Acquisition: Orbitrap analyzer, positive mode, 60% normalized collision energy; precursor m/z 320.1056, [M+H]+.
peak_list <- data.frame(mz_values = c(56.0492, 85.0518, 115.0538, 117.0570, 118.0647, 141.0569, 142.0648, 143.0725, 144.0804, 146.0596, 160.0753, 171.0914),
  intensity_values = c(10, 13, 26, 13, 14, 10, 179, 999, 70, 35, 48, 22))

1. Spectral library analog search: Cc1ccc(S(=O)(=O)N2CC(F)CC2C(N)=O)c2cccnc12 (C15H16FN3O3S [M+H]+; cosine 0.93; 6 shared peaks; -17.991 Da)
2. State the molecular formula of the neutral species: C15H17N3O3S
3. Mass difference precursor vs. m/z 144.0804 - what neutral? C5H8N2O3S
4. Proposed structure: c1ccc2c(S(=O)(=O)N(C)C3CCNC3=O)ccc(C)c2n1
